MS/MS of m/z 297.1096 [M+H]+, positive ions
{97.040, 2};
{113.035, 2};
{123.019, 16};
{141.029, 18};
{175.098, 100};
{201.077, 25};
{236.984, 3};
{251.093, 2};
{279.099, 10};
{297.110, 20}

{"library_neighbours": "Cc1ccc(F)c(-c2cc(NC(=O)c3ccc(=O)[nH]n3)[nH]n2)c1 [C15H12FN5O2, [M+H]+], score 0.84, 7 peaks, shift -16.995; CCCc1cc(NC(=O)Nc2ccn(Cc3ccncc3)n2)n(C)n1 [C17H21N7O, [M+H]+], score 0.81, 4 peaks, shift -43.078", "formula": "C14H12N6O2", "precursor_ion": "C14H13N6O2+", "fragments": "279.099 C14H11N6O+; 201.077 C10H9N4O+; 175.098 C9H11N4+; 123.019 C5H3N2O2+", "neutral_losses": "H2O (water) to 279.099", "rdbe": "12", "groups": "amide; benzene ring", "smiles": "Cc1nc(-c2cccc(NC(=O)c3ccc(=O)[nH]n3)c2)n[nH]1", "instrument": "Orbitrap ID-X", "collision_energy": "30% (normalized)"}
